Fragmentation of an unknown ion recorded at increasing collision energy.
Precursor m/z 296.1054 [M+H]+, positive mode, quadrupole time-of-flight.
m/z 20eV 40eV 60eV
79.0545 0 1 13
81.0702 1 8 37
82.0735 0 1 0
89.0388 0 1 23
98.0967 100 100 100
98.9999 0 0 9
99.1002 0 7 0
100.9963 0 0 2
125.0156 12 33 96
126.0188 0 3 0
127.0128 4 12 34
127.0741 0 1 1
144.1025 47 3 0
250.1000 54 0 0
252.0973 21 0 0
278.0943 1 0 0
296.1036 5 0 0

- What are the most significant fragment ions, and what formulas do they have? 250.1000 C14H17ClNO+, 144.1025 C7H14NO2+, 125.0156 C7H6Cl+, 98.0967 C6H12N+, 89.0388 C7H5+, 81.0702 C6H9+, 79.0545 C6H7+
- MolecularFormula: C15H18ClNO3
- Structure, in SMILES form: c1(CC(=O)NC2(C(=O)O)CCCCC2)ccc(Cl)cc1
